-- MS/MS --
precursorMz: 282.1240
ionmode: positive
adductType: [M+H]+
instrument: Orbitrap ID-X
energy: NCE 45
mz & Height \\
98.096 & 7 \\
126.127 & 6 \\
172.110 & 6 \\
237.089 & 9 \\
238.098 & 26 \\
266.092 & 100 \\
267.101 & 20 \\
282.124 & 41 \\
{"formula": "C16H15N3O2", "name": "6,7-dimethoxy-N-phenylquinazolin-4-amine", "smiles": "COc1cc2ncnc(Nc3ccccc3)c2cc1OC"}
